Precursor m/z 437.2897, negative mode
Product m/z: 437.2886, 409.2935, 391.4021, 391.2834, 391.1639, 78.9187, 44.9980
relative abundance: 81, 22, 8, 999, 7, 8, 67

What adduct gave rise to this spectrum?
[M+HCOO]-
Formula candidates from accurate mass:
C17H37FN6O3 (+1.0 ppm), C24H40O4 (-3.0 ppm), C17H40N6O2S (-4.7 ppm); 9 CHNOPSFCl formulas within 5 ppm
Anyone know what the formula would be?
C24H40O4
Can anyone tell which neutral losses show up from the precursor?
CH2O2 (formic acid from the adduct) to 391.2834
What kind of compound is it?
Steroids and steroid derivatives / Bile acids, alcohols and derivatives
Assign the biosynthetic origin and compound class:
Terpenoids / Steroids
Which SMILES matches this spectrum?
CC(CCC(=O)O)C1CCC2C3C(O)CC4CC(O)CCC4(C)C3CCC12C
Isolated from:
Homo sapiens
MS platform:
Orbitrap ID-X
Energy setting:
15% (normalized)
